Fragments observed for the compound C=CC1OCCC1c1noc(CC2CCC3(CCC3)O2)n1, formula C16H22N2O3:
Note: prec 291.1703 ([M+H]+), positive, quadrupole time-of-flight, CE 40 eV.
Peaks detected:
strong (>30%): 67.0549 [C5H7+] 77.0390 [C6H5+] 79.0549 [C6H7+] 91.0548 [C7H7+] 93.0705 [C7H9+] 94.0672 111.0809 [C7H11O+] 121.0763 [C7H9N2+] 122.0604 [C7H8NO+] 139.0869 [C7H11N2O+]
medium (5-30%): 81.0705 [C6H9+] 83.0608 [C4H7N2+] 83.0858 [C6H11+] 92.0498 96.0450 96.0820 97.0653 [C6H9O+] 104.0500 107.0857 [C8H11+] 109.0764 [C6H9N2+]
